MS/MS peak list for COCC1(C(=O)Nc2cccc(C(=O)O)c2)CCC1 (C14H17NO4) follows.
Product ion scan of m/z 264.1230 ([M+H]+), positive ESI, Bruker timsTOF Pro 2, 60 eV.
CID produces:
65.0391 / 87 (C5H5+), 67.0543 / 100 (C5H7+), 75.0232 / 25 (C6H3+), 77.0386 / 33 (C6H5+), 80.0496 / 37 (C5H6N+), 90.0331 / 54 (C6H4N+),
92.0496 / 37 (C6H6N+), 93.0334 / 33 (C6H5O+), 95.0493 / 14 (C6H7O+), 108.0444 / 15 (C6H6NO+), 118.0655 / 21, 136.0403 / 33 (C7H6NO2+)
Collision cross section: 163.5
